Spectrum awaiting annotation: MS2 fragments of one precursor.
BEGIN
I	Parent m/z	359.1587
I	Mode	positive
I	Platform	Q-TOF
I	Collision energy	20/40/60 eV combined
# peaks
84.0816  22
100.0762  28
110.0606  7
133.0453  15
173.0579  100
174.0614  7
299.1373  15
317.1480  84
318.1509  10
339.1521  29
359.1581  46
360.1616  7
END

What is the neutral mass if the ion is [M+H]+? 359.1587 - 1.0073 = 358.1514 Da.
My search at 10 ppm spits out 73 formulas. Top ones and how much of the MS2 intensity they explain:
C10H21F3N8OS +0.9 ppm, 85%
C12H27FN4O3S2 +1.6 ppm, 86%
C17H21F3N2O3 +2.8 ppm, 95%
C15H18N8O3 +3.5 ppm, 81%
C11H23FN4O8 +4.0 ppm, 86%
Chosen: C17H21F3N2O3. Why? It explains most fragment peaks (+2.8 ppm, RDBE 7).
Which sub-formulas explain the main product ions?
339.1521 C17H21F2N2O3+, loss of hydrogen fluoride (FH)
317.1480 C15H20F3N2O2+, loss of ketene (C2H2O)
173.0579 C9H8F3+, loss of C8H14N2O3
100.0762 C5H10NO+, loss of C12H12F3NO2
84.0816 C5H10N+, loss of C12H12F3NO3; tetrahydropyridinium (piperidine type)
So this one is 1-acetyl-3-hydroxy-N-{[2-methyl-4-(trifluoromethyl)phenyl]methyl}piperidine-3-carboxamide, C17H21F3N2O3, with SMILES CC(=O)N1CCCC(O)(C(=O)NCc2ccc(C(F)(F)F)cc2C)C1.
